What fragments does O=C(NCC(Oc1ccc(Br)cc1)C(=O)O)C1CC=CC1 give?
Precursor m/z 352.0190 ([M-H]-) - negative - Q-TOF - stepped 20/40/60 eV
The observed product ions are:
intense at m/z 352.020 [C15H15BrNO4-], 180.067 [C9H10NO3-], 170.945 [C6H4BrO-].
moderate at m/z 136.077 [C8H10NO-], 110.062 [C6H8NO-], 78.919 [Br-].
faint at m/z 111.045.
Collision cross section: 178.7
